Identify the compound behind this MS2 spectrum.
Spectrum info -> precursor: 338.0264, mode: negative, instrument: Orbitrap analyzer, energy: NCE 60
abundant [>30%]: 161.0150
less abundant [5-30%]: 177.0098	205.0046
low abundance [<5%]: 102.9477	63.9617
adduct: [M-H]-
precursor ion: C15H13ClNO4S-
formula: C15H14ClNO4S
rdbe: 9
smiles: O=C(O)C1CCCN1S(=O)(=O)c1cccc2cccc(Cl)c12
